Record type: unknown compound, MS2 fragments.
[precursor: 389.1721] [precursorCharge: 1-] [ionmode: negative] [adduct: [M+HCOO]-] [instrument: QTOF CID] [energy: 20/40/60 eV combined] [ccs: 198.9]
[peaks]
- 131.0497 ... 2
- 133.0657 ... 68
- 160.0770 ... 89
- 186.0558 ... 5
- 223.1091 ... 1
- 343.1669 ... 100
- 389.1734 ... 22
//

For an [M+HCOO]- ion, the uncharged species has mass 389.1721 - 44.9982 = 344.1739 Da.
Mass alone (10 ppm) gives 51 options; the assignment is C19H24N2O4, error +0.8 ppm, RDBE 9.
Key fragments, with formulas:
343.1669 C19H23N2O4-, loss of formic acid from the adduct (CH2O2)
186.0558 C11H8NO2-, loss of C9H17NO4
160.0770 C10H10NO-, loss of C10H15NO5
133.0657 C9H9O-, loss of C11H16N2O5
Suggested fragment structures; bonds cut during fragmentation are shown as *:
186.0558 *C(=O)NCc1oc2ccccc2c1C
160.0770 *NCc1oc2ccccc2c1C
133.0657 *c1oc2ccccc2c1C
Assigned: 1-{2,6-dioxaspiro[4.5]decan-9-yl}-3-[(3-methyl-1-benzofuran-2-yl)methyl]urea / C19H24N2O4 / C(NC(=O)NC1CCOC2(CCOC2)C1)c1oc2ccccc2c1C
